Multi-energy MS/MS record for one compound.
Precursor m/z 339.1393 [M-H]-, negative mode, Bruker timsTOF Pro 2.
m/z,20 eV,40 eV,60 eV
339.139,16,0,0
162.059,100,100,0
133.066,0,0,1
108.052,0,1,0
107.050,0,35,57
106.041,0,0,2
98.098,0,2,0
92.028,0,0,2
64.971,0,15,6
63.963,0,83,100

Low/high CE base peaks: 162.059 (C6H12NO2S-) / 63.963 (O2S-).
Neutral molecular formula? C16H24N2O4S. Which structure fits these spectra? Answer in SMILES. Cc1cccc(OCCNC(=O)N2CCC(C)S(=O)(=O)CC2)c1.
